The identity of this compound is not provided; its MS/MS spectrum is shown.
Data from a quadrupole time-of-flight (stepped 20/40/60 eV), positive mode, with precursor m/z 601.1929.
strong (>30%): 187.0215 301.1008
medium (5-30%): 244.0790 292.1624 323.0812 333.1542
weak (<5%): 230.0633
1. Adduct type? [2M+H]+
2. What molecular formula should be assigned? C16H16N2O2S
3. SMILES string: C1C(=O)N(C)CCN1C(=O)c1cscc1-c1ccccc1
